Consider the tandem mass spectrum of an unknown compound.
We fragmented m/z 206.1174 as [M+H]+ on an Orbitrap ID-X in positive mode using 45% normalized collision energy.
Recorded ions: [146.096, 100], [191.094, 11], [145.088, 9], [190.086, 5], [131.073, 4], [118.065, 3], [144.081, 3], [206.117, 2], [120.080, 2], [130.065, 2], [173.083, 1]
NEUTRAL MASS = 205.1103
PRECURSOR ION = C12H16NO2+
FRAGMENTS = 191.094 C11H13NO2+, 146.096 C10H12N+, 145.088 C10H11N+
NEUTRAL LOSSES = CH3 (a methyl radical) to 191.094
FORMULA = C12H15NO2
RDBE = 6
GROUPS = carboxylic acid; aniline nitrogen; benzene ring
SMILES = CN(C)c1ccc(C2(C(=O)O)CC2)cc1
